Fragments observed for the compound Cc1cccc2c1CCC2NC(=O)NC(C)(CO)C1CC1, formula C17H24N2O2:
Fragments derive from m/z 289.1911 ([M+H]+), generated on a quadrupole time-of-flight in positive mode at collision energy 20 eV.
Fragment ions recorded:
```
81.0703 <0.17>
99.0809 <0.13>
116.1075 <0.12>
131.0861 <1.00>
159.1137 <0.23>
191.1188 <0.62>
289.1916 <0.07>
```
